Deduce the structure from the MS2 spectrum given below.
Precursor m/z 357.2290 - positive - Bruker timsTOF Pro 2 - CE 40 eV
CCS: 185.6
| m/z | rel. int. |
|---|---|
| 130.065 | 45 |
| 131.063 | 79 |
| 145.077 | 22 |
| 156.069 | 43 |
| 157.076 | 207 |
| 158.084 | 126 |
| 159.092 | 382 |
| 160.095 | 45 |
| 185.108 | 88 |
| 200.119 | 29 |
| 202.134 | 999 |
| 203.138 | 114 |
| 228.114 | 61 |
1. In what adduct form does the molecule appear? [M+H]+
2. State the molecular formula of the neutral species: C20H28N4O2
3. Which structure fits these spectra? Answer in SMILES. O=C(NCCC1CCCOC1)N1CCN(c2cccc3[nH]ccc23)CC1
